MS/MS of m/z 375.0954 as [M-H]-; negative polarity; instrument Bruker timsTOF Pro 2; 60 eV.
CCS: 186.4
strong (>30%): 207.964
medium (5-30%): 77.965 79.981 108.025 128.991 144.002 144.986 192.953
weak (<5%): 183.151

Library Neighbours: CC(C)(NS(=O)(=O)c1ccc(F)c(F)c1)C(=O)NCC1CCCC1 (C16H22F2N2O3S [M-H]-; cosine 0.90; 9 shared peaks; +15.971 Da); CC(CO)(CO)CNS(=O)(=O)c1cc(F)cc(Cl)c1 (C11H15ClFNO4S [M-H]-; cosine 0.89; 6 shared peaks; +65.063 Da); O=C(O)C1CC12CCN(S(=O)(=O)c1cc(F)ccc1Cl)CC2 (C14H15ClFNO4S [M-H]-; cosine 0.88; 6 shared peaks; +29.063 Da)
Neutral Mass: 376.1024
Candidate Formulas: C16H22ClFN2O3S (+0.8 ppm), C14H21FN4O3S2 (-3.3 ppm), C11H20Cl2F2N6O2 (+9.0 ppm), C12H17F5N4O2S (+9.1 ppm); 146 CHNOPSFCl formulas within 10 ppm
Formula: C16H22ClFN2O3S
Rdbe: 6
Smiles: CC(C)(NS(=O)(=O)c1ccc(F)c(Cl)c1)C(=O)NCC1CCCC1
